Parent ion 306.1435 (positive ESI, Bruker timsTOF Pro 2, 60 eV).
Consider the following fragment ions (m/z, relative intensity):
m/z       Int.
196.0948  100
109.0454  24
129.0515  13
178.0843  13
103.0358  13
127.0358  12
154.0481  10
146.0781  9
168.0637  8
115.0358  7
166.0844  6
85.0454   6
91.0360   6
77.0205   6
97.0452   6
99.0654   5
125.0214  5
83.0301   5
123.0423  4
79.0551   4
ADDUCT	[M+H]+
FORMULA	C13H18F3N3O2
SMILES	C1CN(Cc2nc(C3CC3)no2)CCC(O)(C(F)(F)F)C1
